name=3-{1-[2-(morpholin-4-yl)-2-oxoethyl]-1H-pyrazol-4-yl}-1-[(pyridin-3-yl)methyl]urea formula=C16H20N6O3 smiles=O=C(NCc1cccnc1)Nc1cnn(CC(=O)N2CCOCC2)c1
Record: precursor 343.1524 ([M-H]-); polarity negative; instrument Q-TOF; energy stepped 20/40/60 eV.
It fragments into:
strong (>30%): 343.1506 209.1047 133.0404 122.0361 105.0460
medium (5-30%): 128.0732 81.0335 78.0344
weak (<5%): 107.0610 107.0589 95.0248 65.9990
CCS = 184.5
